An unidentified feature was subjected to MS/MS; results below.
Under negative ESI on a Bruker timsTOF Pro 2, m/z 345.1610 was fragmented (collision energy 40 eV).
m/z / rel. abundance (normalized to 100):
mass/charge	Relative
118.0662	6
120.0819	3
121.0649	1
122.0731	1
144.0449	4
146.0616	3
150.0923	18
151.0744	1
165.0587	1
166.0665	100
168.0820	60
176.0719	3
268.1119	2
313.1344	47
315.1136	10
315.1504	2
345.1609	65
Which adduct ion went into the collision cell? [M-H]-. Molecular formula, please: C22H22N2O2. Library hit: N-[3-(1-methoxyethyl)phenyl]-2-methyl-3-(pyridin-2-yl)benzamide. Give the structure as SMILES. COC(C)c1cccc(NC(=O)c2cccc(-c3ccccn3)c2C)c1.
